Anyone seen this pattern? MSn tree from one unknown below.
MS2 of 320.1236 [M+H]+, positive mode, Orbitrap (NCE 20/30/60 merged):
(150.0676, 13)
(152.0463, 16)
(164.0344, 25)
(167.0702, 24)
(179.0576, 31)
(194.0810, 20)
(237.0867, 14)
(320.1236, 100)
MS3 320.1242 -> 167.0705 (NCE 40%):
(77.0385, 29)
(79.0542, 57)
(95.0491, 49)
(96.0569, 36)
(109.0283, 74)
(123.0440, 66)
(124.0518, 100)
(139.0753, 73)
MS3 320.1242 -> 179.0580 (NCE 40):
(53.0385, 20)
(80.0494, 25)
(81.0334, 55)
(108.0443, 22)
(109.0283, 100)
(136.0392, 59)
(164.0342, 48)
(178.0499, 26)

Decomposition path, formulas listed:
C15H18N3O5+ -(C6H7N3O2)-> C9H11O3+
C15H18N3O5+ -(C6H9N2O2)-> C9H9NO3+
- Which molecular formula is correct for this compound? C15H17N3O5
- Candidate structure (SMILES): COc1cc(OC)c(OC)cc1C=NNC(=O)c1cc(C)on1
